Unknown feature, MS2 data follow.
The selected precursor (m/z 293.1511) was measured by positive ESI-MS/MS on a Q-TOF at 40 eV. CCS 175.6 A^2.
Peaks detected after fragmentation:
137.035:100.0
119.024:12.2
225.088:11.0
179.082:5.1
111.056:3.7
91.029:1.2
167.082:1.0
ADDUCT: [M+H]+
FORMULA: C15H20N2O4
NAME: N-[6-(cyclopentyloxy)pyridin-3-yl]-3-hydroxyoxolane-3-carboxamide
SMILES: OC1(C(=O)Nc2ccc(OC3CCCC3)nc2)CCOC1
